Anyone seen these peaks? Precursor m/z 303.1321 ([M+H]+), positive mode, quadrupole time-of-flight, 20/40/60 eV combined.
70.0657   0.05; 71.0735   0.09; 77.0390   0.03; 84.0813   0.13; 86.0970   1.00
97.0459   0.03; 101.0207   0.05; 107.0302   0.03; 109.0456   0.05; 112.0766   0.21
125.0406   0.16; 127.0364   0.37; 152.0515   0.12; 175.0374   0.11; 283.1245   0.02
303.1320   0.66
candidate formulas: C9H23FN4O2S2 (+0.6 ppm), C14H17F3N2O2 (+2.0 ppm), C9H18N8O2S (-8.3 ppm), C9H15F5N6 (-10.0 ppm); 38 CHNOPSFCl formulas within 10 ppm
formula: C14H17F3N2O2
fragments: 175.0374 C8H6F3O+; 112.0766 C6H10NO+; 86.0970 C5H12N+; 84.0813 C5H10N+; 71.0735 C4H9N+
groups: urea; benzene ring; aryl fluoride
smiles: C=C(C)CN(C)C(=O)NCc1c(F)cccc1OC(F)F
